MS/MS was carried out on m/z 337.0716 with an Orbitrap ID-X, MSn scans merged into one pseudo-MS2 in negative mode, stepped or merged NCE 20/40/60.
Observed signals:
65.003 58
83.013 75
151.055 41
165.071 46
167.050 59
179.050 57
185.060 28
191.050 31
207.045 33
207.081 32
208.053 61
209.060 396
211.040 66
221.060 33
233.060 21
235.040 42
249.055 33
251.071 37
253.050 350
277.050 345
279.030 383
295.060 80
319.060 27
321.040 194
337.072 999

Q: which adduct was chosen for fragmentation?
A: [M-H]-
Q: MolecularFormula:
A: C19H14O6
Q: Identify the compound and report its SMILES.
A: CC(=O)c1c(O)c(C(C)=O)c2oc(=O)cc(-c3ccccc3)c2c1O
